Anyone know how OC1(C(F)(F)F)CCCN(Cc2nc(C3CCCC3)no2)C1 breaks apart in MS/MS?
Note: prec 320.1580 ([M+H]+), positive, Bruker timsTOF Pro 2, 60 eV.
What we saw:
STRONG, >30%: m/z 182.080
MEDIUM, 5-30%: m/z 164.070, 152.069, 139.038, 124.038, 115.037, 91.037
